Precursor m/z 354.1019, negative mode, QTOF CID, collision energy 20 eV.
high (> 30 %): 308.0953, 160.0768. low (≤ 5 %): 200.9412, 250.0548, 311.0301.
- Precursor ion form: [M+HCOO]-
- Possible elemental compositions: C15H19NO4S (+0.7 ppm), C12H18ClF2N3O2 (-6.0 ppm), C7H15F4N5O4 (-7.5 ppm); 42 CHNOPSFCl formulas within 10 ppm
- Suggest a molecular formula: C15H19NO4S
- Losses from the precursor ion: CH2O2 (formic acid from the adduct) to 308.0953
- Ring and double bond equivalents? 7
- Structure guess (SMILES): O=S1(=O)CCC(O)(CNCc2cc3ccccc3o2)CC1
